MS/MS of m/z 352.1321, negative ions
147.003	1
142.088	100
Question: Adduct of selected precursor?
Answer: [M+Cl]-
Question: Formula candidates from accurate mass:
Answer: C18H23NO4 (0.0 ppm), C11H23N7O2S (-2.2 ppm), C15H24FNO5 (-3.6 ppm), C13H23F4NO3 (+4.1 ppm); 15 CHNOPSFCl formulas within 5 ppm
Question: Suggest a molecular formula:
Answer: C18H23NO4
Question: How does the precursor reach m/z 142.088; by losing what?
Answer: C11H11ClO2
Question: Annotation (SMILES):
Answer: C1C(C)CN(C(=O)Cc2ccc3c(c2)CCCO3)CC1C(=O)O
Question: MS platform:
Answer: Orbitrap ID-X
Question: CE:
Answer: NCE 60
